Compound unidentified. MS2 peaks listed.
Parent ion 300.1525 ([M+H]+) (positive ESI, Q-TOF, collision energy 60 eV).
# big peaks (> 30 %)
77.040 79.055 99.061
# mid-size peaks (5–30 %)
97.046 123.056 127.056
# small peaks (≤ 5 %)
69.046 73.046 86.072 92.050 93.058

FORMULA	C14H19F2N3O2
SMILES	CN(Cc1noc(C2CC2)n1)C(=O)C1CCCCC1(F)F
